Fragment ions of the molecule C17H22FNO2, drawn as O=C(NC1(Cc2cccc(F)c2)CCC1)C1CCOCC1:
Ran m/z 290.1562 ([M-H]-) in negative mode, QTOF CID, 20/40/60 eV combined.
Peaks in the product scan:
89.0377:54[C7H5-] 109.0456:999[C7H6F-] 180.1029:262[C10H14NO2-] 290.1564:848[C17H21FNO2-]
